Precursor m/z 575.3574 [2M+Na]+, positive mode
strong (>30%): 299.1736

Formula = C16H24N2O2
Fragments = 299.1736 C16H24N2NaO2+
Instrument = Bruker timsTOF Pro 2
Collision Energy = 20/40/60 eV combined
Ccs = 240.6
